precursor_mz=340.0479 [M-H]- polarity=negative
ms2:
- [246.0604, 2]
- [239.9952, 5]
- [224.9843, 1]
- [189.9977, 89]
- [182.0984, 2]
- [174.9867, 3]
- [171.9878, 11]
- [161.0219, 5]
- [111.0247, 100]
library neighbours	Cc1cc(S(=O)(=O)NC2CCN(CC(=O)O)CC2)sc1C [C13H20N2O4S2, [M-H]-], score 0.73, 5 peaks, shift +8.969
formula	C12H14F3NO5S
rdbe	5
groups	carboxylic acid; sulfonamide; benzene ring; aryl fluoride
smiles	CC(C)C(NS(=O)(=O)c1cc(F)ccc1OC(F)F)C(=O)O
instrument	Bruker timsTOF Pro 2
collision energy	40 eV
ccs	161.9
